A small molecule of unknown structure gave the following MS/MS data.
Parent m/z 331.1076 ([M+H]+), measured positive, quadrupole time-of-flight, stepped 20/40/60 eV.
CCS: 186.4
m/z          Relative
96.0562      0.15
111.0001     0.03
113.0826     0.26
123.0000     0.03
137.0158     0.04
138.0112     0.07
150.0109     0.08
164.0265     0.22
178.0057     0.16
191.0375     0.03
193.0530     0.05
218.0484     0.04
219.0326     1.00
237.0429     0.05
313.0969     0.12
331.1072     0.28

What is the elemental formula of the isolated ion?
C15H16ClN6O+
Annotate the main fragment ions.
313.0969 C15H14ClN6+, 219.0326 C11H8ClN2O+, 218.0484 C11H9ClN3+, 193.0530 C10H10ClN2+, 191.0375 C10H8ClN2+, 113.0826 C4H9N4+, 111.0001 C6H4Cl+, 96.0562 C4H6N3+
Which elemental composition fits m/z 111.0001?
C6H4Cl+
Formula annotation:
C15H15ClN6O
Compute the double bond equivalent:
11
Report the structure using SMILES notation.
Cc1[nH]c(-c2cccc(Cl)c2)nc1C(=O)NCCc1nnc[nH]1
What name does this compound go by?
2-(3-chlorophenyl)-5-methyl-N-[2-(4H-1,2,4-triazol-3-yl)ethyl]-1H-imidazole-4-carboxamide
